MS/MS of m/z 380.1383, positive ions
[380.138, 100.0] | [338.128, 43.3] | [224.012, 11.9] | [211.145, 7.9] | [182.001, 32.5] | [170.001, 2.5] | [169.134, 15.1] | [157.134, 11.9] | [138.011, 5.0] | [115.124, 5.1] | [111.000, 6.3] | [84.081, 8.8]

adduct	[M+H]+
formula	C18H22ClN3O4
fragments	338.128 C16H21ClN3O3+; 224.012 C10H7ClNO3+; 182.001 C8H5ClNO2+; 169.134 C9H17N2O+; 157.134 C8H17N2O+
rdbe	9
groups	amide; benzene ring; pyrrolidine; aryl chloride
smiles	CC(=O)N1CCC(CN(C)C(=O)CCn2c(=O)oc3cc(Cl)ccc32)C1
instrument	Bruker timsTOF Pro 2
collision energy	stepped 20/40/60 eV
ccs	183.0
